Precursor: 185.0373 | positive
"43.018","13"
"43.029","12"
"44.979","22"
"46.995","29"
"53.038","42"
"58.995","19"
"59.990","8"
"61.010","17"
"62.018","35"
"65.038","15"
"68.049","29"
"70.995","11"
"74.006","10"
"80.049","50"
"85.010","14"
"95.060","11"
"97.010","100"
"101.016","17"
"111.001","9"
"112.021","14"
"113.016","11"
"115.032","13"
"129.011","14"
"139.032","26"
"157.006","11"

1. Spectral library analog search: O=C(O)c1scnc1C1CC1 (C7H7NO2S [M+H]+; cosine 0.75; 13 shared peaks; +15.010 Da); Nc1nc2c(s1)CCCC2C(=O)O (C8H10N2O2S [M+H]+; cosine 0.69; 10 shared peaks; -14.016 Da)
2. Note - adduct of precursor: [M+H]+
3. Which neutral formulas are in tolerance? C5H10FO4P (-0.3 ppm), C4H6F2N2O4 (+2.5 ppm), C7H8N2O2S (-3.4 ppm); 6 CHNOPSFCl formulas within 5 ppm
4. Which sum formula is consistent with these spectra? C7H8N2O2S
5. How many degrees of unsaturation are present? 5
6. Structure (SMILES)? Nc1nc(C2CC2)c(C(=O)O)s1
7. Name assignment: 2-amino-4-cyclopropyl-1,3-thiazole-5-carboxylic acid
8. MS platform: Orbitrap ID-X
9. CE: NCE 60%
